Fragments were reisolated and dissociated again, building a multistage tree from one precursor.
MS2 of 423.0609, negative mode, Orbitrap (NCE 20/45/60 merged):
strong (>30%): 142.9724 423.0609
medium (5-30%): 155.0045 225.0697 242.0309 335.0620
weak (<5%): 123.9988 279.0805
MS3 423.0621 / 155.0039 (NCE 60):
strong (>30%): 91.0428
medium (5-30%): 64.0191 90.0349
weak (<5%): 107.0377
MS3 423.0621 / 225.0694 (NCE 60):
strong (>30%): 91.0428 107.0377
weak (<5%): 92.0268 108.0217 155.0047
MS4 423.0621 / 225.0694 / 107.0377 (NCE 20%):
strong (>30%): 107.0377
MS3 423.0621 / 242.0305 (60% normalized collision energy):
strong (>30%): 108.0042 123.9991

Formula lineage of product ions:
C19H20ClN2O3S2-, minus C13H15ClNOS gives C6H5NO2S-
1. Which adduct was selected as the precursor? [M-H]-
2. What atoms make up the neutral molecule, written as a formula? C19H21ClN2O3S2
3. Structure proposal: c1(NC(=O)C(C)Sc2ccc(Cl)cc2)ccc(S(=O)(=O)N2CCCC2)cc1
